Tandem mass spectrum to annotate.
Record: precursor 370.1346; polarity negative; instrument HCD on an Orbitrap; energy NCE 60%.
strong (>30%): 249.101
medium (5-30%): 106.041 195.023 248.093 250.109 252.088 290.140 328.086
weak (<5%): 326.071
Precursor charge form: [M-H]-. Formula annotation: C18H21N5O2S. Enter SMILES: Cc1ncc(-c2ccnc(Nc3ccc(S(C)(=O)=O)cc3)n2)n1C(C)C.
